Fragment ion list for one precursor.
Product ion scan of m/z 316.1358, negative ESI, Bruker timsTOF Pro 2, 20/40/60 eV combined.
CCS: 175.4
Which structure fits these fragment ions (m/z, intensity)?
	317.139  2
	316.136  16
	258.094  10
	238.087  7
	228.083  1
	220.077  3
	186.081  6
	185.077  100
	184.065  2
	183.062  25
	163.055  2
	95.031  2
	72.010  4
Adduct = [M-H]-
Neutral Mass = 317.1427
Precursor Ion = C18H19FNO3-
Fragments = 258.094 C15H13FNO2-, 238.087 C15H12NO2-, 185.077 C13H10F-, 183.062 C13H8F-, 72.010 C2H2NO2-
Formula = C18H20FNO3
Rdbe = 9
Groups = amide; alcohol; benzene ring; aryl fluoride
Smiles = CC(C)(O)C(O)C(=O)NC(c1ccccc1)c1ccc(F)cc1
